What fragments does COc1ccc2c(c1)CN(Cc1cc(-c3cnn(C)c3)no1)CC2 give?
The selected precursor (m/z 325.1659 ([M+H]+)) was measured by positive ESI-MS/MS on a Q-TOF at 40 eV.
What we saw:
176.1077; 100.0 <C11H14NO+> | 135.0816; 13.5 <C9H11O+> | 174.0922; 10.5 <C11H12NO+> | 147.0812; 9.7 <C10H11O+> | 161.0840; 9.0 <C8H9N4+> | 149.0968; 8.9 <C10H13O+> | 134.0726; 7.9 <C7H8N3+> | 145.0893; 6.1 <C10H11N+> | 160.0763; 4.5 <C10H10NO+> | 91.0556; 4.3 <C7H7+> | 144.0818; 4.2 <C10H10N+> | 162.0671; 3.9 <C8H8N3O+> | 119.0863; 3.0 <C9H11+> | 117.0708; 2.8 <C9H9+> | 146.0733; 2.2 <C8H8N3+>
